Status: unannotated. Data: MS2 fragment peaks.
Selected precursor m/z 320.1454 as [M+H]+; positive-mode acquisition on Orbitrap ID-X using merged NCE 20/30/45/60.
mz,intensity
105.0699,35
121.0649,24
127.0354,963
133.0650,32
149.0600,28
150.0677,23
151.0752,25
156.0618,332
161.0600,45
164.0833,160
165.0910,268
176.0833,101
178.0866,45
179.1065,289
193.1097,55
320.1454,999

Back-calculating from [M+H]+, 320.1454 - 1.0073 yields a neutral mass of 319.1381 Da.
Mass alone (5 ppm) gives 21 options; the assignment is C18H19F2NO2, error -0.8 ppm, RDBE 9.
Fragment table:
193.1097 C11H15NO2+, loss of C7H5F2
179.1065 C11H15O2+, loss of C7H5F2N
178.0866 C10H12NO2+, loss of C8H8F2
176.0833 C11H12O2+, loss of C7H8F2N
165.0910 C10H13O2+, loss of C8H7F2N
164.0833 C10H12O2+, loss of C8H8F2N
161.0600 C10H9O2+, loss of C8H11F2N
156.0618 C8H8F2N+, loss of C10H12O2
127.0354 C7H5F2+, loss of C11H15NO2
Annotation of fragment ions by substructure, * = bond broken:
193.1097 *N1CCc2cc(OC)c(OC)cc2C1
179.1065 *CCc1cc(OC)c(OC)cc1C*
176.0833 *CCc1cc(OC)c(OC)cc1C*
127.0354 *Cc1cc(F)cc(F)c1
In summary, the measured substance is COc1cc2c(cc1OC)CN(Cc1cc(F)cc(F)c1)CC2, of composition C18H19F2NO2.
